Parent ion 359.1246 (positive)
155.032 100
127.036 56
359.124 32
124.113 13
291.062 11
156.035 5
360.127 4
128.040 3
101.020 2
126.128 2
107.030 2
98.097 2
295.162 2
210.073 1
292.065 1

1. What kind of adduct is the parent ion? [M+H]+
2. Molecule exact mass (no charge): 358.1163
3. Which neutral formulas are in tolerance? C13H19ClF4N4O (-2.9 ppm), C16H20F2N2O3S (+2.9 ppm), C10H23ClN6O4S (-4.7 ppm); 97 CHNOPSFCl formulas within 10 ppm
4. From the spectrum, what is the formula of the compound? C16H20F2N2O3S
5. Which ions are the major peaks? 291.062 C11H13F2N2O3S+, 127.036 C7H5F2+
6. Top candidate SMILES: O=C(c1ccc(C(F)F)cc1)N1CC(S(=O)(=O)NC2CCCC2)C1
7. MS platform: Bruker timsTOF Pro 2
8. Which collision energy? stepped 20/40/60 eV
